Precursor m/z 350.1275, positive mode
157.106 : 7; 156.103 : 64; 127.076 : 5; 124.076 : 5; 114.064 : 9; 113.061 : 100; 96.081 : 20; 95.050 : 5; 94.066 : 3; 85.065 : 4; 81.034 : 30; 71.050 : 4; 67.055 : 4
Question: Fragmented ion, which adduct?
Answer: [M+H]+
Question: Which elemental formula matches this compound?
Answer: C17H20ClN3O3
Question: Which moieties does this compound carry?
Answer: ester, methoxy, tertiary amine, benzene ring, piperidine, aryl chloride
Question: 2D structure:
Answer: COC(=O)C1CCN(CCc2nc(-c3cccc(Cl)c3)no2)CC1
Question: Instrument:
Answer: Bruker timsTOF Pro 2
Question: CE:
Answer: 60 eV
Question: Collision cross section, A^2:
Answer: 181.2
